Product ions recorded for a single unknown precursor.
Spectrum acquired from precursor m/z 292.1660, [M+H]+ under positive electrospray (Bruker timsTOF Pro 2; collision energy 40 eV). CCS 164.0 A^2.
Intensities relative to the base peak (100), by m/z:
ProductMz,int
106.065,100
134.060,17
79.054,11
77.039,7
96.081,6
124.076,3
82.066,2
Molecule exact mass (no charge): 291.1583
Identify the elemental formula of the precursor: C15H22N3O3+
m/z 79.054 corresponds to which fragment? C6H7+
Give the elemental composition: C15H21N3O3
Propose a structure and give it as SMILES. O=C(N)CC1(O)CCCN(C(=O)c2ccc(C)c(C)n2)C1
Library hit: 2-[1-(5,6-dimethylpyridine-2-carbonyl)-3-hydroxypiperidin-3-yl]acetamide
